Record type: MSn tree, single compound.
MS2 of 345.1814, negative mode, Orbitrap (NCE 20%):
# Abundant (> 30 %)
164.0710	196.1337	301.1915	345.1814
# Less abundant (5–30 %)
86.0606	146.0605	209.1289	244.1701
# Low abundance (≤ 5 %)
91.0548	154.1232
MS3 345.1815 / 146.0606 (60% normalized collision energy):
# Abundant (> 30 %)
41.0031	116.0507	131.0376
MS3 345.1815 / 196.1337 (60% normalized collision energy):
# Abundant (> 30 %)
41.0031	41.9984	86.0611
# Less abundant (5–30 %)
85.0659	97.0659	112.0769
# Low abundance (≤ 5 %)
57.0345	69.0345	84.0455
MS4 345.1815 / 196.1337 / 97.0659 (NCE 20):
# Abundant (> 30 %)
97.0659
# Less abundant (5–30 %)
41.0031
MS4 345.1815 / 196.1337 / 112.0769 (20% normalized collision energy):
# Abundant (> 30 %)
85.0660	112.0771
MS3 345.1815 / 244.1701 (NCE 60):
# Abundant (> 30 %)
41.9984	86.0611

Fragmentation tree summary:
C19H25N2O4-, minus C10H17NO3 gives C9H8NO-
C19H25N2O4-, minus C8H7NO2 gives C11H18NO2-, minus C5H9NO gives C6H9O-
C19H25N2O4-, minus C8H7NO2 gives C11H18NO2-, minus C5H8O gives C6H10NO-
Give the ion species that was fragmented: [M-H]-
Which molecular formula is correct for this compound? C19H26N2O4
Q: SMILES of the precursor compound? CC(C)C(=O)N1CCC(C(=O)N(CC(=O)O)Cc2ccccc2)CC1
